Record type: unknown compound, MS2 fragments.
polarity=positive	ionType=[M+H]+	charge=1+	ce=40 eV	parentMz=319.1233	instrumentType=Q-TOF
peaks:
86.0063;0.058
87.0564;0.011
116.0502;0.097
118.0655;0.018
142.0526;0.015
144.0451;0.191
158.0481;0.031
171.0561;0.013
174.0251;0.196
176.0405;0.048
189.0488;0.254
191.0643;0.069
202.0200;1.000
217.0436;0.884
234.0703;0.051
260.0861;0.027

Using [M+H]+, the arithmetic 319.1233 - 1.0073 gives 318.1160 Da for M.
We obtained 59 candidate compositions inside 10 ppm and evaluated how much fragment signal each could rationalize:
C9H17F3N4O5 +2.9 ppm, 85%
C15H18N4O2S +3.1 ppm, 100%
C9H21Cl2FN6O +7.0 ppm, 78%
Note: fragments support C15H18N4O2S best. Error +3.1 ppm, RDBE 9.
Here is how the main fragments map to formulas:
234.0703 C11H12N3OS+, loss of C4H7NO
217.0436 C11H9N2OS+, loss of C4H10N2O
202.0200 C10H6N2OS+, loss of C5H13N2O
191.0643 C10H11N2S+, loss of C5H8N2O2
189.0488 C10H9N2S+, loss of C5H10N2O2
176.0405 C9H8N2S+, loss of C6H11N2O2
174.0251 C9H6N2S+, loss of C6H13N2O2
Here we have N-(2-{[2-(methylsulfanyl)-1-phenyl-1H-imidazol-5-yl]formamido}ethyl)acetamide, C15H18N4O2S, whose SMILES is CSc1ncc(C(=O)NCCNC(C)=O)n1-c1ccccc1.
